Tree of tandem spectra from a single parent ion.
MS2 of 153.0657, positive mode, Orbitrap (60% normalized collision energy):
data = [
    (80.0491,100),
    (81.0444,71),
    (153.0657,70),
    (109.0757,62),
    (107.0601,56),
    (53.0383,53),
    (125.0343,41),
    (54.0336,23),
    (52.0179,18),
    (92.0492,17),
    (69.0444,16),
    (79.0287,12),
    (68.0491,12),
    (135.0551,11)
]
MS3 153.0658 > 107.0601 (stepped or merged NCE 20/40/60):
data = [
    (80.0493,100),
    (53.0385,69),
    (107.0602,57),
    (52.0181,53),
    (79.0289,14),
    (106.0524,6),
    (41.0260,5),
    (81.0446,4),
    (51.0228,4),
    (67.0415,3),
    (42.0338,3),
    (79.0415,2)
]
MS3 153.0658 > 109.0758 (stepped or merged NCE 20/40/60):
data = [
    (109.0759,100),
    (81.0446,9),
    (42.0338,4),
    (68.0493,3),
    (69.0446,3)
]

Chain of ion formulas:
C7H9N2O2+ -(CH2O2)-> C6H7N2+
C7H9N2O2+ -(CO2)-> C6H9N2+
1. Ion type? [M+H]+
2. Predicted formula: C7H8N2O2
3. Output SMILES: O=C(O)c1cnc2n1CCC2
